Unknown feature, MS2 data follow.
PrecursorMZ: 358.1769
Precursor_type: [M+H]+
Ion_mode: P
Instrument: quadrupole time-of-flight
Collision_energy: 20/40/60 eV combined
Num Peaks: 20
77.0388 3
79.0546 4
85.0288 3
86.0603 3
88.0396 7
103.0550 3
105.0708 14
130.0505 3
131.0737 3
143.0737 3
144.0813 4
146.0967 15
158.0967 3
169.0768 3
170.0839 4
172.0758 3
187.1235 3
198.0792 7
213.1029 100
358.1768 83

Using [M+H]+, the arithmetic 358.1769 - 1.0073 gives 357.1696 Da for M.
Against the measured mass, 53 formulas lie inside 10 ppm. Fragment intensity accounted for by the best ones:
C20H19N7 -1.6 ppm, 93%
C19H23N3O4 +2.1 ppm, 100%
C12H20FN9O3 +6.5 ppm, 99%
C19H24ClN5 -6.7 ppm, 93%
Parsimony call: C19H23N3O4 (+2.1 ppm, RDBE 10) beats C12H20FN9O3, which covers the fragments equally but needs more heteroatom kinds.
Interpreting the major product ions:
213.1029 C13H13N2O+, loss of C6H11NO3
198.0792 C12H10N2O+, loss of C7H14NO3
187.1235 C12H15N2+, loss of C7H9NO4
170.0839 C11H10N2+, loss of C8H14NO4
105.0708 C8H9+, loss of C11H15N3O4
88.0396 C3H6NO2+, loss of C16H18N2O2
85.0288 C4H5O2+, loss of C15H19N3O2
79.0546 C6H7+, loss of C13H17N3O4
ID: Cc1ccc(C)c(-n2ncc(C(=O)N3CCOC(CC(=O)O)C3)c2C)c1  FORMULA: C19H23N3O4
